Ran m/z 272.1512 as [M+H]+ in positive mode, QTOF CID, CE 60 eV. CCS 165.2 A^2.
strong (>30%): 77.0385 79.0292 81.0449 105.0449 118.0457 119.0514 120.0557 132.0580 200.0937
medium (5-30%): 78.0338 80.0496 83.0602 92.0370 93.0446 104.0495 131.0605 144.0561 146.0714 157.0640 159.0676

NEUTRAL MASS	271.1433
PRECURSOR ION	C14H18N5O+
FRAGMENTS	200.0937 C10H10N5+, 159.0676 C8H7N4+, 146.0714 C8H8N3+, 120.0557 C6H6N3+, 105.0449 C6H5N2+, 81.0449 C4H5N2+, 79.0292 C4H3N2+, 77.0385 C6H5+
FORMULA	C14H17N5O
RDBE	9
GROUPS	alcohol; aniline nitrogen; piperidine; pyrrolidine; pyrazole
NAME	{3-[6-(3-methyl-1H-pyrazol-1-yl)pyridazin-3-yl]-3-azabicyclo[3.1.0]hexan-1-yl}methanol
SMILES	Cc1ccn(-c2ccc(N3CC4CC4(CO)C3)nn2)n1
